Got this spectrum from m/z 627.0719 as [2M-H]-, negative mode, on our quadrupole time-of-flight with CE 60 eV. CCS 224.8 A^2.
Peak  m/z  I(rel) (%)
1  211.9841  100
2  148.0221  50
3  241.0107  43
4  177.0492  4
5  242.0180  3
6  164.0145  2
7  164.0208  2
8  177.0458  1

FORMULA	C12H14N2O4S2
PRECURSOR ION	C24H27N4O8S4-
FRAGMENTS	241.0107 C9H9N2O2S2-; 211.9841 C8H6NO2S2-; 148.0221 C8H6NS-
RDBE	7
SMILES	O=S(=O)(c1ccc2nc(C)sc2c1)N(C)C(C)C(=O)O
